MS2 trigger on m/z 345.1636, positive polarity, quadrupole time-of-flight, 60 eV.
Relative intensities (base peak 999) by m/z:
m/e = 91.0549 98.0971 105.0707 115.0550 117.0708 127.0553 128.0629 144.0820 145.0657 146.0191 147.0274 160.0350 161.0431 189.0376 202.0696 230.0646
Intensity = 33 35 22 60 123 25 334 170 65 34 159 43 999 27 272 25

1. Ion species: [M+H]+
2. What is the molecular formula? C19H24N2O2S
3. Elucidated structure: CCC1CN(C(=O)Cc2sc(C)nc2-c2ccc(C)cc2)CC1O
4. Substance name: 1-(3-ethyl-4-hydroxypyrrolidin-1-yl)-2-[2-methyl-4-(4-methylphenyl)-1,3-thiazol-5-yl]ethan-1-one
